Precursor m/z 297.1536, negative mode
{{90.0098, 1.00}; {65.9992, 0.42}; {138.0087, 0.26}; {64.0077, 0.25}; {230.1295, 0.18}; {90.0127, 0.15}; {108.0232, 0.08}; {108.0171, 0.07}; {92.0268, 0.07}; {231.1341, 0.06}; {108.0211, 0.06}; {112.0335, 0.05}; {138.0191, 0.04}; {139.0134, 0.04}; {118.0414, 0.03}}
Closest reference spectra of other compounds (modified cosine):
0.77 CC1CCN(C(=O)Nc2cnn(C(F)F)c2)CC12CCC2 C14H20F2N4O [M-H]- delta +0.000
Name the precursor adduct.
[M-H]-
From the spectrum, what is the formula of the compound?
C14H20F2N4O
Main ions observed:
108.0211 C4H2N3O-, 90.0098 C4N3-, 65.9992 C3NO-
For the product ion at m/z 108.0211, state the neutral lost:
C10H17F2N
Suggested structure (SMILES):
n1cc(NC(=O)N2CCC3(CCCC3)CC2)cn1C(F)F
Instrument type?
Bruker timsTOF Pro 2
Collision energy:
60 eV
Collision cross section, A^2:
174.2
